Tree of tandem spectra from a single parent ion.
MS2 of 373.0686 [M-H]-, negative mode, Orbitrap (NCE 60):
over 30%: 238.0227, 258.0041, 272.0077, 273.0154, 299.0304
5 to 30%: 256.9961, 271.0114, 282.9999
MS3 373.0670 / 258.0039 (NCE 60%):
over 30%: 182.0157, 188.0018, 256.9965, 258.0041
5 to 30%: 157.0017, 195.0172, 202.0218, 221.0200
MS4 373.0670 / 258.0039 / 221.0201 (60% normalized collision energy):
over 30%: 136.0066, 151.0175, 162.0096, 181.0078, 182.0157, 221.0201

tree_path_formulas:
C15H13ClF3N4O2-, minus C5H9NO2 gives C10H4ClF3N3-, minus ClH2 gives C10H2F3N3-
FORMULA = C15H14ClF3N4O2
SMILES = N#Cc1c(C(F)(F)F)nc2c(Cl)c(C)[nH]c2c1N1CCOC(CO)C1
